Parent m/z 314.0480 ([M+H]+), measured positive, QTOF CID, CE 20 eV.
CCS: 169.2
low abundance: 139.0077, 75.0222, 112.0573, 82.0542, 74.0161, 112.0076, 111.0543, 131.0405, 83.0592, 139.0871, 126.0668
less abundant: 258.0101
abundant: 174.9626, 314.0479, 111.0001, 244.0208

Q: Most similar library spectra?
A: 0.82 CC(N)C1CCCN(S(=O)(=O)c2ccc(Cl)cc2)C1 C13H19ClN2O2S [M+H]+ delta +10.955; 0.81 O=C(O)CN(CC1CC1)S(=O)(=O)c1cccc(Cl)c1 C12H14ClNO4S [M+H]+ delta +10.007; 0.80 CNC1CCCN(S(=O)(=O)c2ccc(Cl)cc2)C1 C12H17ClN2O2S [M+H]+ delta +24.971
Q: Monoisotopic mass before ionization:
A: 313.0400
Q: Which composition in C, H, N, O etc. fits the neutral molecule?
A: C11H12ClN5O2S
Q: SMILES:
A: O=S(=O)(c1cccc(Cl)c1)N1CCC(c2nn[nH]n2)C1
